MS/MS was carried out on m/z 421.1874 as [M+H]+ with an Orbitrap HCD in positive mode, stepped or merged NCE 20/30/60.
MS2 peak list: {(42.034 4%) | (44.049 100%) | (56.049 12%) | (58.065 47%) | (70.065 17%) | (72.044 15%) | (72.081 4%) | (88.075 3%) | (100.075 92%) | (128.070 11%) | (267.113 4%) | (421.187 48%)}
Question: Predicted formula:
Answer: C23H24N4O4
Question: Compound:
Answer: brensocatib
Question: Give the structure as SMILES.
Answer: Cn1c(=O)oc2ccc(-c3ccc(CC(C#N)NC(=O)C4CNCCCO4)cc3)cc21
